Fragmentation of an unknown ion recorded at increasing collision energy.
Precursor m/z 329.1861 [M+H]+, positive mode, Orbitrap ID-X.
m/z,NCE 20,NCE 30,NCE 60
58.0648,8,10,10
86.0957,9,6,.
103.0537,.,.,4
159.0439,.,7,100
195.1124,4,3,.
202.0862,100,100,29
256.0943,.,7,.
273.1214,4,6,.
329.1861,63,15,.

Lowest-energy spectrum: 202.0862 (C12H12NO2+) on top. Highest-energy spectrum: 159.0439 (C10H7O2+) on top.
Exercise: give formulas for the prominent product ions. 202.0862 C12H12NO2+, 159.0439 C10H7O2+, 58.0648 C3H8N+. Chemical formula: C19H24N2O3. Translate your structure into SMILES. CCN1CCC2(CC1)OCCN2C(=O)c1oc2ccccc2c1C.
